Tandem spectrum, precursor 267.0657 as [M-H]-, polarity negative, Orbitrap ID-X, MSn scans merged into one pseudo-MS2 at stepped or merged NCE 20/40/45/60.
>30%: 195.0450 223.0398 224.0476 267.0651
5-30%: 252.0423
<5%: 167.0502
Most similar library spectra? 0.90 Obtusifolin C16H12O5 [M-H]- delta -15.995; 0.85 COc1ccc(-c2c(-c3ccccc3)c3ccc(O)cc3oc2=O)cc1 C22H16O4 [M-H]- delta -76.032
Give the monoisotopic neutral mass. 268.0736
Give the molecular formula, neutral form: C16H12O4
Main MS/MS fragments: 252.0423 C15H8O4-; 224.0476 C14H8O3-; 223.0398 C14H7O3-; 195.0450 C13H7O2-
Structure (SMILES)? COc1c(C)c(O)cc2c1C(=O)c1ccccc1C2=O
Name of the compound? Rubiadin 1-methyl ether
Dominant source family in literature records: Rubiaceae
